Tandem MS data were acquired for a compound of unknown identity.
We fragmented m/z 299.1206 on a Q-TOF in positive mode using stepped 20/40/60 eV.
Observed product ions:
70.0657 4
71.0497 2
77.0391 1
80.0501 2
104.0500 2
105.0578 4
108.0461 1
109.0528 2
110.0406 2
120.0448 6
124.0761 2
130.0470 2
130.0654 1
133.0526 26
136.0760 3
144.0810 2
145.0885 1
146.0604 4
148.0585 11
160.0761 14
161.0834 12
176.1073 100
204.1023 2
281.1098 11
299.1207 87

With [M+H]+ as the ion type, we get M = 299.1206 - 1.0073 = 298.1133.
For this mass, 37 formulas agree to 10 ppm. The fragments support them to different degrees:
C14H16F2N2O3 +1.4 ppm, 100%
C9H14N8O4 -1.6 ppm, 97%
C14H19FN2O2S -6.0 ppm, 99%
C7H13F3N8O2 +6.6 ppm, 96%
Tie-break: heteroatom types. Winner C14H16F2N2O3 (+1.4 ppm, RDBE 7); runner-up C14H19FN2O2S needs more element kinds.
Annotated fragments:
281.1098 C14H15F2N2O2+, loss of water (H2O)
176.1073 C11H14NO+, loss of C3H3F2NO2
161.0834 C10H11NO+, loss of C4H6F2NO2
160.0761 C10H10NO+, loss of C4H7F2NO2
148.0585 C6H8F2NO+, loss of C8H9NO2
133.0526 C8H7NO+, loss of C6H10F2NO2
120.0448 C7H6NO+, loss of C7H11F2NO2
Substructure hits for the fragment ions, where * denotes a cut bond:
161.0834 *CCCN(*)c1ccccc1OC
148.0585 *CCCC(*)NC(=O)C(F)F
133.0526 *CN(*)c1ccccc1OC
120.0448 *N(*)c1ccccc1OC
What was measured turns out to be COc1ccccc1N1CCCC(NC(=O)C(F)F)C1=O, i.e. C14H16F2N2O3.
